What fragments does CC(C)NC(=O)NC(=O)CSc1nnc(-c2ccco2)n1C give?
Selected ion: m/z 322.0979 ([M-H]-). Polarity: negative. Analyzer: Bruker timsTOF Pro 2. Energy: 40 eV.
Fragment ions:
# HIGH [>30%]
180.0240 [C7H6N3OS-]
# MID [5-30%]
148.0518 [C7H6N3O-]	163.0623
# LOW [<5%]
164.9983
